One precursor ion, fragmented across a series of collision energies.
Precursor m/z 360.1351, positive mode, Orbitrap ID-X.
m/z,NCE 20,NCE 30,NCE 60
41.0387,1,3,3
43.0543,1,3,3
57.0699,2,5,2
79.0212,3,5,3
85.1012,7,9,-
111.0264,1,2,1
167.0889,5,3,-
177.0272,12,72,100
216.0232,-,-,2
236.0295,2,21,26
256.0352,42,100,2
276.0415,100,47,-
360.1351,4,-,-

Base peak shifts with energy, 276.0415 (C10H9F3N3OS+) first, then 177.0272 (C6H4F3N2O+) at the top of the ramp.
Which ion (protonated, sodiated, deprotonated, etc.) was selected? [M+H]+
Assigned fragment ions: 276.0415 C10H9F3N3OS+, 256.0352 C10H8F2N3OS+, 236.0295 C10H7FN3OS+, 177.0272 C6H4F3N2O+
Deduce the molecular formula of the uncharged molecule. C16H20F3N3OS
Name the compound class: Pyrazoles
What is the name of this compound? Penthiopyrad
Structure, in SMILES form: CC(C)CC(C)c1sccc1NC(=O)c1cn(C)nc1C(F)(F)F
